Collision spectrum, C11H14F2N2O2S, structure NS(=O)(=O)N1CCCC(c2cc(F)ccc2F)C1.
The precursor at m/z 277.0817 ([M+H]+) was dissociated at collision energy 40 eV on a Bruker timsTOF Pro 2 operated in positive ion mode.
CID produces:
79.9803 3 H2NO2S+
109.0071 18
127.0359 100 C7H5F2+
133.0446 6 C9H6F+
141.0521 6 C8H7F2+
147.0593 2 C5H11N2OS+
151.0357 3 C9H5F2+
153.0509 18 C9H7F2+
167.0661 8 C10H9F2+
173.0523 2
196.0946 3 C11H12F2N+
201.0467 20
Ion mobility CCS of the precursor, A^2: 160.1
